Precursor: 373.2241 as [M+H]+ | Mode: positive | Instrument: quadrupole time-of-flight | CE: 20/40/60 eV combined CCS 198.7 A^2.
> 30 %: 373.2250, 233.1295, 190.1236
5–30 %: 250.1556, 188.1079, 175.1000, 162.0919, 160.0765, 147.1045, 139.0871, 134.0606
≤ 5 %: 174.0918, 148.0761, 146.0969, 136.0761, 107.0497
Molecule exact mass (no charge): 372.2161. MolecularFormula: C20H28N4O3. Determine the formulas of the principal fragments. 233.1295 C13H17N2O2+, 190.1236 C12H16NO+, 175.1000 C9H11N4+, 162.0919 C10H12NO+, 134.0606 C8H8NO+. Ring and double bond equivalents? 9. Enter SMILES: N1(C2CC2)CCN(C(=O)NC2CCCN(c3cccc(OC)c3)C2)CC1=O.
